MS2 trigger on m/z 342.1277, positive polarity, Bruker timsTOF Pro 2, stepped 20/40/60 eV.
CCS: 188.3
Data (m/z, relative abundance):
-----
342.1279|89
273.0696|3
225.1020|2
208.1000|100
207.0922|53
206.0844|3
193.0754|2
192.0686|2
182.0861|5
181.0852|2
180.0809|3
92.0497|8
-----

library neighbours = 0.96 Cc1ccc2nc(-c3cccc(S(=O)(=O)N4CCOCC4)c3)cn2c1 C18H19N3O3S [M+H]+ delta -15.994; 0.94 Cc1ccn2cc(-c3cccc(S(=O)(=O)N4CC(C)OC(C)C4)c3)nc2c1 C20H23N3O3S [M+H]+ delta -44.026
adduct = [M+H]+
neutral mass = 341.1198
candidate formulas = C26H15N (-0.1 ppm), C18H19N3O2S (+1.8 ppm), C20H17F2NO2 (-6.8 ppm), C19H20NO3P (+6.9 ppm); 64 CHNOPSFCl formulas within 10 ppm
formula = C18H19N3O2S
smiles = Cc1ccc2nc(-c3cccc(S(=O)(=O)N4CCCC4)c3)cn2c1
